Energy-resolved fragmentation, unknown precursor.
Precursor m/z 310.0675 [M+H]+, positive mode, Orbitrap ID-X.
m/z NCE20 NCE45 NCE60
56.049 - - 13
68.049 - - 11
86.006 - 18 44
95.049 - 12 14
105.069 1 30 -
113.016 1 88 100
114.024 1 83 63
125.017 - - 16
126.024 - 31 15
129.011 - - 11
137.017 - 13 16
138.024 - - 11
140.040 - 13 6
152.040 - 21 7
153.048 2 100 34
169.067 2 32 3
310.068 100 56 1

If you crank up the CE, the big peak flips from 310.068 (C13H16N3O2S2+) to 113.016 (C4H5N2S+).
1. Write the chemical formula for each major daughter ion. 169.067 C7H11N3S+, 153.048 C7H9N2S+, 152.040 C7H8N2S+, 140.040 C6H8N2S+, 138.024 C6H6N2S+, 137.017 C6H5N2S+, 129.011 C4H5N2OS+, 126.024 C5H6N2S+
2. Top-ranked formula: C13H15N3O2S2
3. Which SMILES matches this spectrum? c1ccccc1S(=O)(=O)NC1CCN(c2nccs2)C1
